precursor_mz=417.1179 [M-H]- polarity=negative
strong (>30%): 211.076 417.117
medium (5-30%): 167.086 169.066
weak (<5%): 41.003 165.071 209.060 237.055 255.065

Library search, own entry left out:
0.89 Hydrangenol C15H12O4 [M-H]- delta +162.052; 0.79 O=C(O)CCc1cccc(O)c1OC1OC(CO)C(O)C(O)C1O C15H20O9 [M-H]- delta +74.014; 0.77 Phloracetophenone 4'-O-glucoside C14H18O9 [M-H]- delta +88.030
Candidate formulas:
C19H25Cl2F5 (-0.4 ppm), C21H22O9 (-2.9 ppm), C11H25ClFN8O2PS (+4.9 ppm); 106 CHNOPSFCl formulas within 5 ppm
Q: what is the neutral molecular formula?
C21H22O9
Based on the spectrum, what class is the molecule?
Phenylpropanoids and polyketides > Stilbenes
Please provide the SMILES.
O=C(OC1OC(CO)C(O)C(O)C1O)c1c(O)cc(O)cc1C=Cc1ccccc1
Instrument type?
Orbitrap ID-X
Energy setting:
stepped or merged NCE 20/45/60
